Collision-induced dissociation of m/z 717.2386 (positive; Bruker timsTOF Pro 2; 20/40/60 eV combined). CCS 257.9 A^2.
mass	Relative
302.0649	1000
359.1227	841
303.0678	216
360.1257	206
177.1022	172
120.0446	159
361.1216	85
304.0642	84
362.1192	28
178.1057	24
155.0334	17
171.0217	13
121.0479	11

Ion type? [2M+H]+. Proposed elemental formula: C19H19FN2O2S. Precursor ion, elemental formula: C38H39F2N4O4S2+. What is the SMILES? c1(NC(=O)CCSc2ccccc2F)cccc(C(=O)NC2CC2)c1.
